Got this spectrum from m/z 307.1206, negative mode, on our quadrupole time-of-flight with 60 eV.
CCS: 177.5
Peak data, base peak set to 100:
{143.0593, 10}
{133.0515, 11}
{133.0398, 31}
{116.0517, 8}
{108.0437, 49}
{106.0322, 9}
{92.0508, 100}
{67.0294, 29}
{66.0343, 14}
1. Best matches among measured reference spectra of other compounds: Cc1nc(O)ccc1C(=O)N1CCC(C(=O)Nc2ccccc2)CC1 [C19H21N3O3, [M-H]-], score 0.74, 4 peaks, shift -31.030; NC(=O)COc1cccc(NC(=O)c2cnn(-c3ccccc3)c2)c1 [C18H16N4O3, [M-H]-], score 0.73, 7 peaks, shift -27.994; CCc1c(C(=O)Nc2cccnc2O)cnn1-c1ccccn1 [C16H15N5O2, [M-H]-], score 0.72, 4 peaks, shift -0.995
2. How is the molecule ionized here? [M-H]-
3. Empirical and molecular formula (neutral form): C17H16N4O2
4. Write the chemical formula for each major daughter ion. 116.0517 C8H6N-, 106.0322 C6H4NO-, 92.0508 C6H6N-, 67.0294 C3H3N2-, 66.0343 C4H4N-
5. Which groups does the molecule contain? amide, benzene ring, pyridine, imidazole
6. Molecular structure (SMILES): Cc1ccc(C(=O)NCc2ccccc2-n2ccnc2)c(=O)[nH]1
